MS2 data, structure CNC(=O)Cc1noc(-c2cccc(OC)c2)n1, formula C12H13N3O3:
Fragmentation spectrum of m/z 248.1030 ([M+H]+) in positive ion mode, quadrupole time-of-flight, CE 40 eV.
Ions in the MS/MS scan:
LARGE:
77.0391 107.0495 135.0446 159.0684
MEDIUM:
92.0259 133.0529 134.0598 187.0745
